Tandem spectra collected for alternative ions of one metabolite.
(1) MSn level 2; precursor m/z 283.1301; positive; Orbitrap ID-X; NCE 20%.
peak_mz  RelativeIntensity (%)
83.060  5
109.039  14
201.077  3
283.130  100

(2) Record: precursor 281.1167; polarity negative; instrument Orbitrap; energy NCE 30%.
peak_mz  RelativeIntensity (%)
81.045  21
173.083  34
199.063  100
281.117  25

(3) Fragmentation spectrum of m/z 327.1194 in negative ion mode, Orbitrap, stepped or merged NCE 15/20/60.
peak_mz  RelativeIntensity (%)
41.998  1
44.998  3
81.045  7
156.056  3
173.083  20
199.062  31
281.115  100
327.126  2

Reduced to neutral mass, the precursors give 282.1228 from 283.1301 as [M+H]+; 282.1240 from 281.1167 as [M-H]-; 282.1212 from 327.1194 as [M+HCOO]-.
{"formula": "C14H14N6O", "fragments": "from the [M-H]- precursor, 199.063 C10H7N4O-, 173.083 C9H9N4-, 81.045 C4H5N2-", "smiles": "Cc1nc(-c2cccc(NC(=O)c3cnn(C)c3)c2)n[nH]1"}
